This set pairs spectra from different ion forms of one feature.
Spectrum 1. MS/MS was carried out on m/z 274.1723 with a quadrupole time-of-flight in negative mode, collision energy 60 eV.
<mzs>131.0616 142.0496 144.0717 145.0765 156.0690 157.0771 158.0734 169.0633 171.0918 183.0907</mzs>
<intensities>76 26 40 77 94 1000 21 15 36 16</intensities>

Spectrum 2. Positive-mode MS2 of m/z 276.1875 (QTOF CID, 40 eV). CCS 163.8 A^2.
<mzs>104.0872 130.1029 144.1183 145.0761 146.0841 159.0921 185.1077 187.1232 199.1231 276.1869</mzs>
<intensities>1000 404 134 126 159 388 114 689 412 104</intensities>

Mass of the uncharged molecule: 275.1796 from 274.1723 as [M-H]-, 275.1802 from 276.1875 as [M+H]+.
FORMULA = C16H22FN3
FRAGMENTS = from the [M-H]- precursor, 171.0918 C11H11N2-; 157.0771 C10H9N2-; 156.0690 C10H8N2-; 145.0765 C9H9N2-; 131.0616 C8H7N2-
SMILES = c1cc(C)cc2nc(C3CCCN(CCCF)C3)[nH]c12
